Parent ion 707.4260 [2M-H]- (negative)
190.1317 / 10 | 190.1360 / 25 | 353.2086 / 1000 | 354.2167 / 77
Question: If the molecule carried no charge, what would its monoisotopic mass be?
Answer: 354.2168
Question: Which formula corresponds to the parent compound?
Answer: C19H26N6O
Question: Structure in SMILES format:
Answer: Cc1cc(C(=O)N2CC(c3nc(C(C)C)n[nH]3)C(C3CC3)C2)c(C)nn1
Question: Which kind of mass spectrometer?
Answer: Bruker timsTOF Pro 2
Question: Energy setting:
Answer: 60 eV
Question: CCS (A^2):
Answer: 266.2
